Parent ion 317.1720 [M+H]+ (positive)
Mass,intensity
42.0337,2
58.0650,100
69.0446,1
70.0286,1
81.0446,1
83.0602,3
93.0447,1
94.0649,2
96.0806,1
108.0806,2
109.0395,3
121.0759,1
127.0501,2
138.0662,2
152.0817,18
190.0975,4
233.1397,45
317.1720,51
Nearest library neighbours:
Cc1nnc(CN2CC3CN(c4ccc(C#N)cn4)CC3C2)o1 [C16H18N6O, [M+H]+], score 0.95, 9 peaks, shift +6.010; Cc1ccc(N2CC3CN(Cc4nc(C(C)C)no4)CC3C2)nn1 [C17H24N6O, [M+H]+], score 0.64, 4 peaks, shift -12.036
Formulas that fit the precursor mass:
C15H20N6O2 (-0.2 ppm), C15H28N2OS2 (+1.3 ppm), C9H26Cl2N8 (-3.2 ppm); 15 CHNOPSFCl formulas within 5 ppm
Neutral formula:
C15H20N6O2
Moieties:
methoxy, tertiary amine, pyrrolidine, pyrimidine
Candidate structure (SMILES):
COc1ccnc(N2CC3CN(Cc4nc(C)no4)CC3C2)n1
Instrument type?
Orbitrap ID-X, MSn scans merged into one pseudo-MS2
Energy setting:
stepped or merged NCE 15/20/30/40/60
